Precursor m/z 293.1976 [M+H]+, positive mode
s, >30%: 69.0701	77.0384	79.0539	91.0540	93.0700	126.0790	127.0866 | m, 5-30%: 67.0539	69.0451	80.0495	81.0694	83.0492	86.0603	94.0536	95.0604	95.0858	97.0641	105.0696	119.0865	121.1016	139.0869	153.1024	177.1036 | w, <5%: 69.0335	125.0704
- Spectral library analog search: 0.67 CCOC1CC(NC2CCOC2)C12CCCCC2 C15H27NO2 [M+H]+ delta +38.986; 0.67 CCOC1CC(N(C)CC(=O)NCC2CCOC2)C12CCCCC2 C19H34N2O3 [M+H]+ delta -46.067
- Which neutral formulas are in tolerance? C8H24N10S (-1.0 ppm), C15H24N4O2 (+1.4 ppm), C12H25FN4O3 (-2.6 ppm), C15H32OS2 (+3.0 ppm); 10 CHNOPSFCl formulas within 10 ppm
- MolecularFormula: C15H24N4O2
- Which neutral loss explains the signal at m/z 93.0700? C8H16N4O2
- Identify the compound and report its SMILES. CC1(C)CC2(CO1)CC(NC1COCC1n1ccnn1)C2
- MS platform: Bruker timsTOF Pro 2
- CE: 40 eV
- CCS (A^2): 173.9
